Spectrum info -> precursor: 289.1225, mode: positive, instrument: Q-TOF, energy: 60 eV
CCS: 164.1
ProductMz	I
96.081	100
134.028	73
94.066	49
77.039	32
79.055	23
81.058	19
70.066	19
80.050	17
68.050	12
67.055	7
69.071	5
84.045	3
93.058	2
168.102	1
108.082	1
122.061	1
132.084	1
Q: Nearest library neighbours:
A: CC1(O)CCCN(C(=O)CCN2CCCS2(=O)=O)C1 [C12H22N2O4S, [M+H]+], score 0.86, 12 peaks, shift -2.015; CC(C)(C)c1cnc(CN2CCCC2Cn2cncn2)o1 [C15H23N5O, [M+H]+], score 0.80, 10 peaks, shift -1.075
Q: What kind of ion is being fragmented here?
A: [M+H]+
Q: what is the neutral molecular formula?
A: C12H20N2O4S
Q: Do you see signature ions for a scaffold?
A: 70.066 = pyrrolinium (proline/pyrrolidine immonium)
Q: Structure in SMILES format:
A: OC1CN(C(=O)CCN2CCCS2(=O)=O)CC12CC2
